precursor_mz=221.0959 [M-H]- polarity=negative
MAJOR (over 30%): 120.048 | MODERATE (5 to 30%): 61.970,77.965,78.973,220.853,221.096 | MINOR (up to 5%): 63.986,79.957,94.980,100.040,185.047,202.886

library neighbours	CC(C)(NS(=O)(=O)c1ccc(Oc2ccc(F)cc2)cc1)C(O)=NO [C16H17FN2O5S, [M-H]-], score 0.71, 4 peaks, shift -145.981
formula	C8H18N2O3S
fragments	120.048 C4H10NOS-, 79.957 O3S-, 63.986 H2NOS-, 61.970 NOS-
class	Carboxylic acids and derivatives / Amino acids, peptides, and analogues
smiles	CCCCS(=N)(=O)CCC(N)C(=O)O
instrument	Orbitrap ID-X
collision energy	15% (normalized)
